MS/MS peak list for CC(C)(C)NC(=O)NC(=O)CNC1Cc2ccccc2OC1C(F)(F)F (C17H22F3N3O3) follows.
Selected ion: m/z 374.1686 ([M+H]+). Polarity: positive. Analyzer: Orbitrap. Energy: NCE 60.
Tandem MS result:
109.045 -> 18
131.049 -> 8 (C9H7O+)
132.057 -> 12
133.045 -> 16
153.051 -> 21 (C9H7F2+)
173.058 -> 17 (C9H8F3+)
181.046 -> 20 (C10H7F2O+)
201.053 -> 100 (C10H8F3O+)
